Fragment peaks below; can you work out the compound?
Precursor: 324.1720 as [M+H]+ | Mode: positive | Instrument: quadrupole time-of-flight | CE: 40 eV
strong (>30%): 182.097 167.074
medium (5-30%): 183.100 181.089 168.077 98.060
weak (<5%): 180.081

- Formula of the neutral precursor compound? C19H21N3O2
- Assigned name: N-[(3-methylphenyl)(pyridin-2-yl)methyl]-2-(2-oxopyrrolidin-1-yl)acetamide
- Top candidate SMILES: Cc1cccc(C(NC(=O)CN2CCCC2=O)c2ccccn2)c1
